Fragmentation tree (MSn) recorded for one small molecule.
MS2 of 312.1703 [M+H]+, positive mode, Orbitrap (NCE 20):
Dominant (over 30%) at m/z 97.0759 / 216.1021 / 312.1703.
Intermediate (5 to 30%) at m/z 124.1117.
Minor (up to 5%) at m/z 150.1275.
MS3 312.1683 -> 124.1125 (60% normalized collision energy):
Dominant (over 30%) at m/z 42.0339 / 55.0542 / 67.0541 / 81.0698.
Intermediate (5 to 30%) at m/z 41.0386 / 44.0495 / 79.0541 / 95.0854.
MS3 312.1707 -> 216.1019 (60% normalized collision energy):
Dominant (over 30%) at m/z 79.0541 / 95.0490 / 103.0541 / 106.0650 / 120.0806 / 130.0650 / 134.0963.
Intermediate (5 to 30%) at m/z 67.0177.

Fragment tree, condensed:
C18H22N3O2+ -(C5H8N2)-> C13H14NO2+
formula	C18H21N3O2
smiles	CCc1ccc(N2C(=O)CC(Cn3nc(C)cc3C)C2=O)cc1
